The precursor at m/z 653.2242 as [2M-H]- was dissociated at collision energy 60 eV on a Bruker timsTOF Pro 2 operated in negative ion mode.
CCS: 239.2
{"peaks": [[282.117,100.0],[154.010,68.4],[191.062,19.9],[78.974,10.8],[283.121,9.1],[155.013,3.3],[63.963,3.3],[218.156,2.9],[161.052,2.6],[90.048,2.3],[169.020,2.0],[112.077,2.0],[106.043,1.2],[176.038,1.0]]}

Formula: C15H21NO5S
Smiles: c1cc(S(=O)(=O)NC2CCCCC2OC)ccc1CC(=O)O
